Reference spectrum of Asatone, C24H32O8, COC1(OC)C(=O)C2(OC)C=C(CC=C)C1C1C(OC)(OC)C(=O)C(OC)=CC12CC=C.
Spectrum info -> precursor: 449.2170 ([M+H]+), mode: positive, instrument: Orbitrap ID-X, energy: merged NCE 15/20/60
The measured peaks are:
69.0333 29 C4H5O+
105.0695 40 C8H9+
133.0644 48 C9H9O+
148.0516 36 C9H8O2+
193.0863 70 C11H13O3+
223.0970 33 C12H15O4+
285.1131 97 C17H17O4+
293.1185 52
301.1083 40
302.1161 41 C17H18O5+
311.0921 54
311.1290 35 C19H19O4+
317.1391 43 C18H21O5+
321.1134 60
325.1445 53 C20H21O4+
344.1265 45 C19H20O6+
353.1391 100 C21H21O5+
367.1548 65 C22H23O5+
385.1652 97 C22H25O6+
399.1813 70 C23H27O6+
